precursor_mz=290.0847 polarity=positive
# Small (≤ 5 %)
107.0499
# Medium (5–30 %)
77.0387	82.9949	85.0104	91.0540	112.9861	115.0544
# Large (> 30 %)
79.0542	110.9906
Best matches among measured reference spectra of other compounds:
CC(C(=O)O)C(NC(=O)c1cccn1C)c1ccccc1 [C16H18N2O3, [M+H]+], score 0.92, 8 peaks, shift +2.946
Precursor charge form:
[M+H]+
Possible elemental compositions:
C7H17ClFN5O2S (-0.4 ppm), C15H15NO3S (+0.6 ppm), C8H18ClFN3O3P (+5.5 ppm), C8H20NO6PS (+8.7 ppm); 39 CHNOPSFCl formulas within 10 ppm
Determine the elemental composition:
C15H15NO3S
What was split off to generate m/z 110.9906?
C10H13NO2
In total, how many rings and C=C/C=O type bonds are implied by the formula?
9
Structure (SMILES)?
CC(C(=O)O)C(NC(=O)c1cccs1)c1ccccc1
Instrument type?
Bruker timsTOF Pro 2
CE:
60 eV
Collision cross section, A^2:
162.1
